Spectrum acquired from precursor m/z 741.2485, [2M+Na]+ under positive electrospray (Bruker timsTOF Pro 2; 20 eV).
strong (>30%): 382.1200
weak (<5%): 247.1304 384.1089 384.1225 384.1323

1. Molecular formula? C18H21N3O3S
2. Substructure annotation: amide, methoxy, pyridine, piperidine, thiophene
3. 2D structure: COc1csc(C(=O)N2CCCC(C(=O)Nc3ccc(C)cn3)C2)c1
